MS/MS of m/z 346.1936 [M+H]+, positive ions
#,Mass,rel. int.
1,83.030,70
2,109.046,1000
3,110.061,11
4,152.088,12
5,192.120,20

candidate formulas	C19H24FN3O2 (+3.1 ppm), C9H22F3N9O2 (+4.3 ppm), C16H28ClF4N (+4.9 ppm), C10H28ClN7O4 (-8.1 ppm); 39 CHNOPSFCl formulas within 10 ppm
formula	C19H24FN3O2
smiles	C(c1cc(C)on1)N(C)C(=O)C1CCCN(Cc2cccc(F)c2)C1
instrument	Bruker timsTOF Pro 2
collision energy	60 eV
ccs	181.9
